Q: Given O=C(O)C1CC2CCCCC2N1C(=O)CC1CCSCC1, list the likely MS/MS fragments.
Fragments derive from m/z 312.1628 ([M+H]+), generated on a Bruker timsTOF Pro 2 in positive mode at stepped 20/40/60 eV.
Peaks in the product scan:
- small peaks (0-5%): 74.0243 [C2H4NO2+]	79.0551 [C6H7+]
- mid-size peaks (5-30%): 81.0706 [C6H9+]	124.1131 [C8H14N+]	312.1634 [C16H26NO3S+]
- big peaks (30-100%): 99.0272 [C5H7S+]	115.0585 [C6H11S+]	143.0534 [C7H11OS+]	170.1183 [C9H16NO2+]
